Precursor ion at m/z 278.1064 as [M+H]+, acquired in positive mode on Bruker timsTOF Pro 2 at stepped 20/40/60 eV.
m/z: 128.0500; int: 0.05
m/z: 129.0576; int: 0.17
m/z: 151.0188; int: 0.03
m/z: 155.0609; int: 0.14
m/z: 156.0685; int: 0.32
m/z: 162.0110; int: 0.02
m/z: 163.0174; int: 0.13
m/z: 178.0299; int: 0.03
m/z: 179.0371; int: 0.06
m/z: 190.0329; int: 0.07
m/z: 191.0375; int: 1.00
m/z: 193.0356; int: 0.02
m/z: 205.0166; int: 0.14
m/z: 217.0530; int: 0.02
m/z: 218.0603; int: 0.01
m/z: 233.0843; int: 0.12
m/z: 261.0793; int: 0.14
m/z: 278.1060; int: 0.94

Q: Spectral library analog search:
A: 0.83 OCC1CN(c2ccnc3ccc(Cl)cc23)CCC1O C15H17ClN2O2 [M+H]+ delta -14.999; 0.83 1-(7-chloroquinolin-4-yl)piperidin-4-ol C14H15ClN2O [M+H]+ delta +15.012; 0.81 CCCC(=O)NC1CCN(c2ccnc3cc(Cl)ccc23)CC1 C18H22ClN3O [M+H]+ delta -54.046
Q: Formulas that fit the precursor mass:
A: C11H17ClFN3O2 (-0.8 ppm), C14H16ClN3O (+3.4 ppm), C7H18F2N3O4P (-4.2 ppm), C10H20N3O2PS (-8.2 ppm), C11H20ClN3OS (-8.8 ppm); 26 CHNOPSFCl formulas within 10 ppm
Q: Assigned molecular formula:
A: C14H16ClN3O
Q: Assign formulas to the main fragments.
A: 261.0793 C14H14ClN2O+; 233.0843 C13H14ClN2+; 191.0375 C10H8ClN2+; 179.0371 C9H8ClN2+; 156.0685 C10H8N2+; 155.0609 C10H7N2+; 129.0576 C9H7N+; 128.0500 C9H6N+
Q: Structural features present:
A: amide, benzene ring, pyridine, aryl chloride
Q: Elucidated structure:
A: CC(C)(CNc1ccnc2cc(Cl)ccc12)C(N)=O
